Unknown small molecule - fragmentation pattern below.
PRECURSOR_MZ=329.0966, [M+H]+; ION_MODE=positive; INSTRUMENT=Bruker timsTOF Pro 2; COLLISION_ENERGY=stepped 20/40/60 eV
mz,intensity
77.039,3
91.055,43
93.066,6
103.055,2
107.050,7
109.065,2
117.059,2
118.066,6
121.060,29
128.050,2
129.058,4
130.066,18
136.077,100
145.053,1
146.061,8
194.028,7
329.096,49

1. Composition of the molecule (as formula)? C17H16N2O3S
2. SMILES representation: n1cc(S(=O)(=O)NCc2ccccc2OC)cc2ccccc12
